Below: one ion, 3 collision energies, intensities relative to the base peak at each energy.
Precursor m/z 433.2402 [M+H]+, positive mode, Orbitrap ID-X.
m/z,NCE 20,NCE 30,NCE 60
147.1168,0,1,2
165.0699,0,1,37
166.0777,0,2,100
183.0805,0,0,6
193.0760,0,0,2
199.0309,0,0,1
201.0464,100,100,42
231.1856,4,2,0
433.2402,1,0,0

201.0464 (C13H10Cl+) dominates at low energy and 166.0777 (C13H10+) at high energy.
1. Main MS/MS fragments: 201.0464 C13H10Cl+; 166.0777 C13H10+; 165.0699 C13H9+
2. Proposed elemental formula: C28H33ClN2
3. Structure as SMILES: CC(C)(C)c1ccc(CN2CCN(C(c3ccccc3)c3ccc(Cl)cc3)CC2)cc1
4. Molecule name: Buclizine
